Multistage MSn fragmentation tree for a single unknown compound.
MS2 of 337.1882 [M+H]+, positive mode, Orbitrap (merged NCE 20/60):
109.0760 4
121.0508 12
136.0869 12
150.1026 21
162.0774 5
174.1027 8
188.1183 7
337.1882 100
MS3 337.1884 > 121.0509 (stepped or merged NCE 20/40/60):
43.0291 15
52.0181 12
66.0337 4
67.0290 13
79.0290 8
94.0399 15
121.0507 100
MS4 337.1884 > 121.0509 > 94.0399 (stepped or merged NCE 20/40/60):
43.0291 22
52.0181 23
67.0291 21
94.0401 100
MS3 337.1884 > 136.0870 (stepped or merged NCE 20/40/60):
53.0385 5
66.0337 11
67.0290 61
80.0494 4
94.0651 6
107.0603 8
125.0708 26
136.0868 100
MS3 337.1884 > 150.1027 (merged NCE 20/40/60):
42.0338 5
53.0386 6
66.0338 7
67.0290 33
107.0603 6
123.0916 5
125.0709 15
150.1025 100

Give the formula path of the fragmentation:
C17H21N8+ -(C12H16N4)-> C5H5N4+ -(CHN)-> C4H4N3+
C17H21N8+ -(C10H11N5)-> C7H10N3+
C17H21N8+ -(C9H9N5)-> C8H12N3+
Formula: C17H20N8
Name: 4,6-dimethyl-2-(5-{[1,2,4]triazolo[4,3-b]pyridazin-6-yl}-octahydropyrrolo[3,4-c]pyrrol-2-yl)pyrimidine
Smiles: Cc1cc(C)nc(N2CC3CN(c4ccc5nncn5n4)CC3C2)n1
